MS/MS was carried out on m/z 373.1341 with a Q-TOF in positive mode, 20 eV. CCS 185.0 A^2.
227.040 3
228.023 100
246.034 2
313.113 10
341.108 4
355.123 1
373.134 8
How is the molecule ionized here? [M+H]+. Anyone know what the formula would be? C18H20N4O3S. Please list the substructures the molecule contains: ester, amide, methoxy, thiophene, pyrazole, pyrimidine. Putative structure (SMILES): CCC(CC)(NC(=O)c1cnn2c(-c3cccs3)ccnc12)C(=O)OC.
